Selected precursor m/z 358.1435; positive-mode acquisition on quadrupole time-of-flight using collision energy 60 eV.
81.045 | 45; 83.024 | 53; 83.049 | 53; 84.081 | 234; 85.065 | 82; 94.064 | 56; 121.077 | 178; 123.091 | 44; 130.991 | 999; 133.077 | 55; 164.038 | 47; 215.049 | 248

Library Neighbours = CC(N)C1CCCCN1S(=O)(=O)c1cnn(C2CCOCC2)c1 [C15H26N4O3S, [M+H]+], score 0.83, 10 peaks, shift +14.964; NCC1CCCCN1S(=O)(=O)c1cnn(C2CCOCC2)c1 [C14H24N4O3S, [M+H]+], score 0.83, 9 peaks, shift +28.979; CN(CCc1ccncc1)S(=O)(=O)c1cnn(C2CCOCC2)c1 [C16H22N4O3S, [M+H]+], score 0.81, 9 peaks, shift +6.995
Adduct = [M+H]+
Formula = C15H23N3O5S
Precursor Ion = C15H24N3O5S+
Diagnostic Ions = 84.081 = tetrahydropyridinium (piperidine type)
Name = 2-(1-{[1-(oxan-4-yl)-1H-pyrazol-4-yl]sulfonyl}piperidin-2-yl)acetic acid
Smiles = O=C(O)CC1CCCCN1S(=O)(=O)c1cnn(C2CCOCC2)c1
